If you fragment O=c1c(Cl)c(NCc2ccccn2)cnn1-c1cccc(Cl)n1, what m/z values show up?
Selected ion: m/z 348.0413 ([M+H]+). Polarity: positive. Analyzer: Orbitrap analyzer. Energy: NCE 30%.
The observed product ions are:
348.0407 51% = C15H12Cl2N5O+
312.0646 68% = C15H11ClN5O+
284.0699 8% = C14H11ClN5+
276.0880 100% = C15H10N5O+
269.0589 11%
245.0587 6%
218.0479 15%
194.0479 14%
184.0505 18% = C10H6N3O+
159.0551 8%
158.0711 4%
156.0554 7%
155.0005 88%
131.0603 21%
110.0600 8%
107.0602 5% = C6H7N2+
